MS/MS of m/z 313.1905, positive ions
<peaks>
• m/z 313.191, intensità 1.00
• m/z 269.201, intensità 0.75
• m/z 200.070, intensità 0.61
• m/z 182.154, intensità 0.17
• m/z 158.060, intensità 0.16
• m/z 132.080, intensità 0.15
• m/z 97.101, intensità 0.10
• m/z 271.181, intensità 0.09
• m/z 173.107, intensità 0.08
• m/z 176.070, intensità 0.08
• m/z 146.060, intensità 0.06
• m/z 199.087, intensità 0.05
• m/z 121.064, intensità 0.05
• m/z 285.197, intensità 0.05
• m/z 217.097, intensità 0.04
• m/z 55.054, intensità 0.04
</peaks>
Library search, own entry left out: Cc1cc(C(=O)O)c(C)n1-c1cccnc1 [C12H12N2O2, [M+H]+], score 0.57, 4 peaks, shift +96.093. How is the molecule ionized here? [M+H]+. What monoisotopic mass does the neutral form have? 312.1838. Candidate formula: C19H24N2O2. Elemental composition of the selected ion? C19H25N2O2+. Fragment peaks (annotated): 269.201 C18H25N2+, 200.070 C12H10NO2+, 158.060 C10H8NO+. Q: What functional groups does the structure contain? amide; benzene ring. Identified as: N-(CYCLOHEXYLMETHYL)-3-(3-PHENYL-1,2-OXAZOL-4-YL)PROPANAMIDE. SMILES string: O=C(CCc1conc1-c1ccccc1)NCC1CCCCC1. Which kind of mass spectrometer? Orbitrap ID-X. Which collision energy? NCE 20.
